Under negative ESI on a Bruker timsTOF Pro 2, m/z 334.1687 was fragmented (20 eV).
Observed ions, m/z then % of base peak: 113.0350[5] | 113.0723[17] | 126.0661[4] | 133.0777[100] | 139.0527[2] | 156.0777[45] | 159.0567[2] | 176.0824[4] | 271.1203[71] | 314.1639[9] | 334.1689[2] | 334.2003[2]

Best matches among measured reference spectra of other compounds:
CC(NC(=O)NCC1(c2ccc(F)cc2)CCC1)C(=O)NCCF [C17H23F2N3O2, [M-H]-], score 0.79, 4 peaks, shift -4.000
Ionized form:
[M-H]-
Identify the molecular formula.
C16H22FN5O2
Structure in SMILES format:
c1(CCNC(=O)NC(C)C(=O)NCCF)nn(C)c2ccccc12
Molecule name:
N-(2-fluoroethyl)-2-({[2-(1-methyl-1H-indazol-3-yl)ethyl]carbamoyl}amino)propanamide
